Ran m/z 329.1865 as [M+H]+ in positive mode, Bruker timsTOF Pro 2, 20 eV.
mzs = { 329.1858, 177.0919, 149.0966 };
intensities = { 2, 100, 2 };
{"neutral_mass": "328.1787", "formula": "C19H24N2O3", "fragments": "177.0919 C11H13O2+", "rdbe": "9", "smiles": "C1CCc2onc(CNCc3cc(OC)cc4c3OC(C)C4)c2C1"}
